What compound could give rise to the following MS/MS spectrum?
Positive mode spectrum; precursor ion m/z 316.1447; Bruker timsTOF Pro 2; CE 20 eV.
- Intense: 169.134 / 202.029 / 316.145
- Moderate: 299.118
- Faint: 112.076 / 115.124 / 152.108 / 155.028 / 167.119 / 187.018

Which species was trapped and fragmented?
[M+H]+
What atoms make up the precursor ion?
C12H22N5O3S+
What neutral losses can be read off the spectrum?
H3N (ammonia) to 299.118
So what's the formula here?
C12H21N5O3S
Double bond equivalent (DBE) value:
5
functional_groups:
amide; secondary amine; sulfonamide; piperazine; pyrazole
Elucidated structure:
CC1CN(C(=O)CCn2cc(S(N)(=O)=O)cn2)CC(C)N1
Compound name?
1-[3-(3,5-dimethylpiperazin-1-yl)-3-oxopropyl]-1H-pyrazole-4-sulfonamide
